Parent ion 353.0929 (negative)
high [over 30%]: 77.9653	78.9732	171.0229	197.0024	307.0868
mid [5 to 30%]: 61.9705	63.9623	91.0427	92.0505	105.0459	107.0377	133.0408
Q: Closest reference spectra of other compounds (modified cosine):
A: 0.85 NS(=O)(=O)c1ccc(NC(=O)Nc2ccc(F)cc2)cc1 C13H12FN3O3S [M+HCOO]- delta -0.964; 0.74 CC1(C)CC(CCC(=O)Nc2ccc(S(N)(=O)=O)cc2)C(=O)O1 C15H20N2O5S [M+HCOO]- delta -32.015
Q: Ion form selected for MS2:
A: [M+HCOO]-
Q: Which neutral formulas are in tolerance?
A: C13H22ClO4P (+0.9 ppm), C13H16N4O3S (+1.3 ppm), C10H20ClF3N2OS (+3.2 ppm), C8H11F3N8O2 (-3.3 ppm); 28 CHNOPSFCl formulas within 5 ppm
Q: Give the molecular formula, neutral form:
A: C13H16N4O3S
Q: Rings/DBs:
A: 8
Q: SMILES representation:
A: CCn1ncc(C(=O)Nc2ccc(S(N)(=O)=O)cc2)c1C
Q: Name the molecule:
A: 1-ethyl-5-methyl-N-(4-sulfamoylphenyl)-1H-pyrazole-4-carboxamide
Q: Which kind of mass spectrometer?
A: Orbitrap ID-X, MSn scans merged into one pseudo-MS2
Q: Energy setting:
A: NCE 20/40/45/60 merged
